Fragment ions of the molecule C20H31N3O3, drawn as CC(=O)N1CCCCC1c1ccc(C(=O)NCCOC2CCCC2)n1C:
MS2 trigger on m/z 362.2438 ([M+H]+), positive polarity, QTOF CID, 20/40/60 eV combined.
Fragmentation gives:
84.0813:100[C5H10N+] 108.0449:16[C6H6NO+] 126.0921:48[C7H12NO+] 151.0865:10[C8H11N2O+] 169.1009:3 233.1307:4 237.1604:8[C13H21N2O2+]
Ion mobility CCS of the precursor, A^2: 194.6
